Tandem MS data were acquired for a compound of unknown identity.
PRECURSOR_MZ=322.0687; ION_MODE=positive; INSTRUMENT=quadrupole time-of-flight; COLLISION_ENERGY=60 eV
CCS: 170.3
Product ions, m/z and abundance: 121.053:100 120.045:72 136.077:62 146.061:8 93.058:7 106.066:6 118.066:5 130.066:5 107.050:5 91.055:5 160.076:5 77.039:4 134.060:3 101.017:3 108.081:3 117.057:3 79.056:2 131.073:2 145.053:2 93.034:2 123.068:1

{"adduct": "[M+H]+", "formula": "C14H15N3O2S2", "smiles": "COc1ccccc1N1CCC(Sc2nnc(C)s2)C1=O"}
